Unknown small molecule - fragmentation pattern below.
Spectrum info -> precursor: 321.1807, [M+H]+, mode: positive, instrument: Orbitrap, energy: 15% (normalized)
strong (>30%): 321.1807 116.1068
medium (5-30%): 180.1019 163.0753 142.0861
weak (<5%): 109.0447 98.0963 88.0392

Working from [M+H]+: M = 321.1807 - 1.0073 = 320.1734 Da.
Filtering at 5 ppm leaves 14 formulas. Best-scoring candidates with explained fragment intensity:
C17H24N2O4 -0.6 ppm, 97%
C12H25ClN6O2 +2.1 ppm, 75%
C11H25N6O3P +2.6 ppm, 86%
C10H24N8O2S -2.7 ppm, 86%
C10H21FN8O3 +4.2 ppm, 89%
Fragment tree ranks C17H24N2O4 first (-0.6 ppm, RDBE 7).
Identify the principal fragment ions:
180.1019 C10H14NO2+, loss of C7H11NO2
163.0753 C10H11O2+, loss of C7H14N2O2
142.0861 C7H12NO2+, loss of C10H13NO2
116.1068 C6H14NO+, loss of C11H11NO3
The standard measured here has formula C17H24N2O4 and structure O=C(NCCc1ccc2c(c1)OCCO2)N1CCCC(CO)C1.
